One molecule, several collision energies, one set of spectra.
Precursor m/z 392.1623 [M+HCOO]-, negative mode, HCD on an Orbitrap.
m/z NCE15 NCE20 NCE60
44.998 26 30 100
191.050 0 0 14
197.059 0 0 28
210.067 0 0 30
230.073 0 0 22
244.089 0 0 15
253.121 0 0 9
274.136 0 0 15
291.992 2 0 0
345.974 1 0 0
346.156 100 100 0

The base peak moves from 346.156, C18H21FN3O3-, at the lowest energy to 44.998, CHO2-, at the highest.
Peak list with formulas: 346.156 C18H21FN3O3-, 210.067 C12H8N3O-, 44.998 CHO2-
Which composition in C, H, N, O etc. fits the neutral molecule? C18H22FN3O3
Annotation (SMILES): CCn1cc(C(=O)O)c(=O)c2c(N)c(F)c(NC3CCCCC3)cc21
